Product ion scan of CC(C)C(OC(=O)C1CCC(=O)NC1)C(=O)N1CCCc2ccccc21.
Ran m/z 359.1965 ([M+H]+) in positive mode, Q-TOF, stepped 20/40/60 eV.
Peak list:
198.1135   100.0 = C10H16NO3+, 98.0606   31.9 = C5H8NO+, 359.1971   20.8 = C20H27N2O4+, 126.0553   18.6 = C6H8NO2+, 132.0448   13.6 = C8H6NO+, 160.0761   11.2 = C10H10NO+, 216.1387   6.8 = C14H18NO+, 226.1080   6.5 = C11H16NO4+, 118.0655   5.2 = C8H8N+, 134.0969   4.6 = C9H12N+
132.0812   4.4 = C9H10N+, 70.0659   3.9 = C4H8N+, 160.1125   3.7 = C11H14N+, 142.0657   3.7 = C10H8N+, 234.1492   3.0 = C14H20NO2+, 174.0919   2.6 = C11H12NO+
